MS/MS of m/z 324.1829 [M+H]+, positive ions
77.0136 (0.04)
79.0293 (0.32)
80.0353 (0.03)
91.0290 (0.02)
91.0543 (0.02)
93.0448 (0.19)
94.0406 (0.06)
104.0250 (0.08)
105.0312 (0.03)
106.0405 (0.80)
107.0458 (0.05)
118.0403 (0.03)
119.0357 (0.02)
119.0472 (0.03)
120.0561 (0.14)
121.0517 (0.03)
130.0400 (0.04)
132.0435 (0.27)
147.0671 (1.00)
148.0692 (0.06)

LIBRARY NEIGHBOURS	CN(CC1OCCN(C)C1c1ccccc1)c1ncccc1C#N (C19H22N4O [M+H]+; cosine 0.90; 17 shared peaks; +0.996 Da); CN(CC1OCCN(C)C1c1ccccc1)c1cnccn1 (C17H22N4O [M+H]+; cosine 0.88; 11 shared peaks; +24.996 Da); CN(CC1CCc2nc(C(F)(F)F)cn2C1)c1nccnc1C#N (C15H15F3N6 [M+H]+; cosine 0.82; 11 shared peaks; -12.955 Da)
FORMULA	C18H21N5O
FRAGMENTS	147.0671 C7H7N4+; 106.0405 C5H4N3+; 79.0293 C4H3N2+
SMILES	CN(CC1OCCN(C)C1c1ccccc1)c1nccnc1C#N
INSTRUMENT	Bruker timsTOF Pro 2
COLLISION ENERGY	60 eV
CCS	173.1
